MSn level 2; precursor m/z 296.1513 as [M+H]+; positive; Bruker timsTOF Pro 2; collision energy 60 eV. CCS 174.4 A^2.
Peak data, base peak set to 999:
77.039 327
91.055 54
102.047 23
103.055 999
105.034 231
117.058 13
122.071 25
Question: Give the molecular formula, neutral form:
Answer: C16H17N5O
Question: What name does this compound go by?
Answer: N-[(5-phenyl-1,3-oxazol-2-yl)methyl]-5H,6H,7H,8H-[1,2,4]triazolo[1,5-a]pyridin-6-amine
Question: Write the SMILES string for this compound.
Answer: C1C(NCc2ncc(-c3ccccc3)o2)CCc2ncnn21
